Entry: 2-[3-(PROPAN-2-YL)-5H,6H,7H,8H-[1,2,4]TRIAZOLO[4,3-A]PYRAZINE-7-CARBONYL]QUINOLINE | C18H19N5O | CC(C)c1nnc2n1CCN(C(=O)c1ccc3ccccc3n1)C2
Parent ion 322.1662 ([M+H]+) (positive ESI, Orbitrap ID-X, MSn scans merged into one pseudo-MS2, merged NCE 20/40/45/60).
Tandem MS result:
peak | Mass | Abundance | Ion
1 | 51.0229 | 11 | 
2 | 75.0228 | 20 | 
3 | 77.0384 | 9 | C6H5+
4 | 91.0541 | 4 | 
5 | 95.0490 | 6 | 
6 | 101.0384 | 4 | 
7 | 119.0490 | 6 | 
8 | 128.0493 | 50 | C9H6N+
9 | 129.0446 | 14 | 
10 | 130.0398 | 2 | C7H4N3+
11 | 146.0598 | 100 | 
12 | 166.1211 | 3 | C8H14N4+
13 | 174.0549 | 5 | 
14 | 183.0916 | 5 | C12H11N2+
15 | 199.0865 | 2 | C12H11N2O+
16 | 294.1717 | 4 | C17H20N5+
17 | 322.1661 | 77 | C18H20N5O+
